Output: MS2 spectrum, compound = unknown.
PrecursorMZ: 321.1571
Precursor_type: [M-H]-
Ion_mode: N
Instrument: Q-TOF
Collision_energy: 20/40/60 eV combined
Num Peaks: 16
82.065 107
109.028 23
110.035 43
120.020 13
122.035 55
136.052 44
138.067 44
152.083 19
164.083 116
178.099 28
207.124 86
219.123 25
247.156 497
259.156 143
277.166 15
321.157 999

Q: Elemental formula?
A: C15H22N4O4
Q: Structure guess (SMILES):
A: C(=O)(O)C1(N2CCN(c3cc(OCC)ncn3)CC2)CCOC1
